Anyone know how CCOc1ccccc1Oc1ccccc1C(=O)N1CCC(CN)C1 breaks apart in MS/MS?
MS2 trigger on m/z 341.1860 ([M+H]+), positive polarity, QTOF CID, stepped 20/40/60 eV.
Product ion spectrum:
#m/e|RelativeIntensity
128.0631|81
129.0708|98
184.0529|97
185.0605|231
212.0479|85
213.0557|916
241.0872|1000
341.1872|525
CCS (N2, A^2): 179.5
